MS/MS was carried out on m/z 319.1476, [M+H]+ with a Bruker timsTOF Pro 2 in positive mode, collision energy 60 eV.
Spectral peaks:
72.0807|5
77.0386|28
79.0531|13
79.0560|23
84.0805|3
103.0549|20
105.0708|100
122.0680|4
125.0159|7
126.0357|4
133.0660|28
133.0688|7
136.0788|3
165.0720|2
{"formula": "C17H22N2O2S", "groups": "amide; thioether; benzene ring; pyrrolidine", "smiles": "Cc1ccc(C(=O)N2CSCC2C(=O)N2CCCC2)cc1C"}
